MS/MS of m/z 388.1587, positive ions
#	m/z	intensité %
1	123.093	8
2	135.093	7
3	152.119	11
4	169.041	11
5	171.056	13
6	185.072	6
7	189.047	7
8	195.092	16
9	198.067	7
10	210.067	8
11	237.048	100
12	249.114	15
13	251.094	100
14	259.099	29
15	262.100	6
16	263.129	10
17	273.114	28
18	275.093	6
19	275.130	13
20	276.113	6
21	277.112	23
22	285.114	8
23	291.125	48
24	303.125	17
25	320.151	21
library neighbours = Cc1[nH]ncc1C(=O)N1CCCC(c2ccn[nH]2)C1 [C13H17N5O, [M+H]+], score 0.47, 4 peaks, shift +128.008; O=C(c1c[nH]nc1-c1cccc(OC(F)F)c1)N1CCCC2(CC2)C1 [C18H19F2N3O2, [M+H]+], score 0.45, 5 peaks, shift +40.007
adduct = [M+H]+
candidate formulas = C13H24ClF6N3O (+0.6 ppm), C8H22ClF4N9O2 (-1.8 ppm), C19H19F2N5O2 (+1.9 ppm), C14H20ClF2N9 (+4.1 ppm), C11H20F3N7O5 (+9.4 ppm); 94 CHNOPSFCl formulas within 10 ppm
formula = C19H19F2N5O2
precursor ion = C19H20F2N5O2+
fragments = 303.125 C18H15N4O+; 275.093 C16H11N4O+; 262.100 C13H13FN3O2+; 237.048 C11H7F2N2O2+; 210.067 C12H8N3O+
smiles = Cn1cc(C2CCN(C(=O)c3c[nH]nc3-c3cccc(OC(F)F)c3)C2)cn1
instrument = Bruker timsTOF Pro 2
collision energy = 40 eV
ccs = 190.2
